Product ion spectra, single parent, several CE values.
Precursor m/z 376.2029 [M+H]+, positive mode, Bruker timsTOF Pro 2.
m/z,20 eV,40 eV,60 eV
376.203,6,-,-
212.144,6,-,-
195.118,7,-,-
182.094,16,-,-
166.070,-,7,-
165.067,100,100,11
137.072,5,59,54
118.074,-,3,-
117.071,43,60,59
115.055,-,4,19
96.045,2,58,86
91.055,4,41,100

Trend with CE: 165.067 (C8H9N2O2+) dominant early, 91.055 (C7H7+) dominant late.
Q: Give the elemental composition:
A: C23H25N3O2
Q: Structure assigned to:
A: 2-(2,4-dimethyl-6-oxo-1,6-dihydropyrimidin-5-yl)-N-(1,3-diphenylpropyl)acetamide
Q: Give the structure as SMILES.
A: C(CC(NC(=O)Cc1c(C)nc(C)[nH]c1=O)c1ccccc1)c1ccccc1
